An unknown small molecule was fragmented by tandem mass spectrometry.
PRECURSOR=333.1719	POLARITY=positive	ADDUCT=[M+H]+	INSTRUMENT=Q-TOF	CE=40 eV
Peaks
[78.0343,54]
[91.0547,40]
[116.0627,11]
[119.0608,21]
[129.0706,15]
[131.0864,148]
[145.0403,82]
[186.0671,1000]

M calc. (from [M+H]+): 333.1719 - 1.0073 = 332.1646 Da
Even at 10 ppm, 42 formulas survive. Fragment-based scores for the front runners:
C17H21FN4O2 -0.7 ppm, 100%
C12H22ClFN8 +1.9 ppm, 99%
C20H20N4O +2.7 ppm, 100%
C17H24N4OS -7.4 ppm, 100%
C9H26ClFN8S -8.3 ppm, 90%
Tie-break: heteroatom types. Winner C20H20N4O (+2.7 ppm, RDBE 13); runner-up C17H21FN4O2 needs more element kinds.
Here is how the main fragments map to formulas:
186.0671 C10H8N3O+, loss of C10H13N
145.0403 C8H5N2O+, loss of C12H16N2
131.0864 C10H11+, loss of C10H10N4O
91.0547 C7H7+, loss of C13H14N4O; benzyl/tropylium
78.0343 C5H4N+, loss of C15H17N3O
Observed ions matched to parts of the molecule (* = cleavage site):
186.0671 *C(=O)c1cnn(-c2ccccn2)c1C
131.0864 *Cc1ccccc1CC(*)C
78.0343 *c1ccccn1
With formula C20H20N4O, the structure that explains the spectrum is Cc1c(C(=O)N2Cc3ccccc3CC2C)cnn1-c1ccccn1.
Configuration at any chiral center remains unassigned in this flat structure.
